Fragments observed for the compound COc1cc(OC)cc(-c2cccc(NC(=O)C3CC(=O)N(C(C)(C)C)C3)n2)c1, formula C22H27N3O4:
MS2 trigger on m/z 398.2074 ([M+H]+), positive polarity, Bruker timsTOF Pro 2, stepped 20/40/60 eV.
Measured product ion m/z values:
Tall, > 30 %: 285.124 [C16H17N2O3+] 313.119 [C17H17N2O4+]
Medium, 5–30 %: 214.087 [C13H12NO2+] 216.090 [C12H12N2O2+] 231.113 [C13H15N2O2+] 232.108 342.145 [C18H20N3O4+] 398.209 [C22H28N3O4+]
Ion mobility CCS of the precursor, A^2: 203.9
